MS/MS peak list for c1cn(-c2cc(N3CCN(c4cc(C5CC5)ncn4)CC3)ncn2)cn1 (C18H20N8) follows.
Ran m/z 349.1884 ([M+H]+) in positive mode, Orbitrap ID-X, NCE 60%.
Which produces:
big peaks, > 30 %: 162.1028, 188.0935, 214.1092
mid-size peaks, 5–30 %: 44.0496, 70.0651, 85.0522, 118.0400, 135.0918, 145.0510, 161.0823, 187.0982, 188.1184
small peaks, ≤ 5 %: 69.0447, 93.0448, 118.0652, 199.0857
